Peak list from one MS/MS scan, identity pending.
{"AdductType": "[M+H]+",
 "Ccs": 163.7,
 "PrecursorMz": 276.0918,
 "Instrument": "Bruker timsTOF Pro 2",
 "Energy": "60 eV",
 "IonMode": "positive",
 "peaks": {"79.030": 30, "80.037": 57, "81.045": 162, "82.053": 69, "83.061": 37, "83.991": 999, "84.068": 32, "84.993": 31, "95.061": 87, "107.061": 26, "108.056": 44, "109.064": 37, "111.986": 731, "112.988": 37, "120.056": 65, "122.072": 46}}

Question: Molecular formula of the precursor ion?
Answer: C12H14N5OS+
Question: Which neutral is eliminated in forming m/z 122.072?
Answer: C6H6N2OS
Question: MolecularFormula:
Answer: C12H13N5OS
Question: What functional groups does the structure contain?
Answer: amide, aniline nitrogen, piperazine, thiazole
Question: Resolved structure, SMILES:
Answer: O=C(c1cncs1)N1CCN(c2cnccn2)CC1
